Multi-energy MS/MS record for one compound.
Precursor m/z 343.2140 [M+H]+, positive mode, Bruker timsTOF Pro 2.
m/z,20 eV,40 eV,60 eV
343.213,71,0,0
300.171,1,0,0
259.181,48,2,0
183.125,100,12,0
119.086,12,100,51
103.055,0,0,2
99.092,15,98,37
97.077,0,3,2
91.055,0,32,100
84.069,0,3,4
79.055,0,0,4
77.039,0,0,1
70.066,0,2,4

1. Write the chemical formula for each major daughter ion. 259.181 C16H23N2O+; 183.125 C8H15N4O+; 119.086 C9H11+; 99.092 C5H11N2+
2. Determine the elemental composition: C19H26N4O2
3. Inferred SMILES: Cc1nc(CN2CCN(C(=O)CC(C)(C)c3ccccc3)CC2)no1
